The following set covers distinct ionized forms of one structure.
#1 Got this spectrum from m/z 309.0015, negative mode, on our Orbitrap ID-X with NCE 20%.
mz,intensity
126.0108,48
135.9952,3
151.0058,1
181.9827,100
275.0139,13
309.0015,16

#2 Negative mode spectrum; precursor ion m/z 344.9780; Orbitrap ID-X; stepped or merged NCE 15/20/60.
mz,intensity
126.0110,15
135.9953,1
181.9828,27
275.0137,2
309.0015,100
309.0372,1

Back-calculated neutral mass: 310.0088 from 309.0015 as [M-H]-, 310.0086 from 344.9780 as [M+Cl]-.
1. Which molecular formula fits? C14H12Cl2N2S
2. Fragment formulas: from the [M-H]- precursor, 181.9827 C8H5ClNS-; 126.0108 C6H5ClN-
3. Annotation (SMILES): S=C(NCc1cccc(Cl)c1)Nc1ccc(Cl)cc1
